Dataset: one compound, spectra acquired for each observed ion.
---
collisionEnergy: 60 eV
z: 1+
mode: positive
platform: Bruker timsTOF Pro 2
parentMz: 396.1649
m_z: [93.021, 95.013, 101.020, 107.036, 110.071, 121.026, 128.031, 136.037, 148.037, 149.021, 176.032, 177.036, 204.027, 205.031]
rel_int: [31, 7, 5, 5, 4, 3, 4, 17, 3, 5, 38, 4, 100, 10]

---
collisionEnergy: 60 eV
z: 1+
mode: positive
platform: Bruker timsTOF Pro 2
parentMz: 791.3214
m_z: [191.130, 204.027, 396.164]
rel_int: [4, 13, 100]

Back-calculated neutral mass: 395.1576 from 396.1649 as [M+H]+, 395.1571 from 791.3214 as [2M+H]+.
What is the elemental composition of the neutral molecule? C18H20F3N5O2. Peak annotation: from the [M+H]+ precursor, 204.027 C8H5F3NO2+, 176.032 C7H5F3NO+, 148.037 C6H5F3N+, 128.031 C6H4F2N+, 110.071 C5H8N3+. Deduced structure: n1cc(C(=O)N2CCC(c3nnc4n3CCC4)CC2)ccc1OCC(F)(F)F.
